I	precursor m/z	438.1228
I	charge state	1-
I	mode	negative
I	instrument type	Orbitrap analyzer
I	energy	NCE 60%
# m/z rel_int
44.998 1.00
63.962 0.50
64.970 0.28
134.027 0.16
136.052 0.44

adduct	[M+HCOO]-
neutral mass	393.1246
formula	C19H23NO6S
fragments	136.052 C8H8O2-, 64.970 HO2S-, 63.962 O2S-
rdbe	9
groups	amide, sulfone, methoxy, benzene ring, pyrrolidine, furan
smiles	COc1ccc(CC(=O)N2CCC(S(=O)(=O)Cc3ccco3)C2)cc1OC
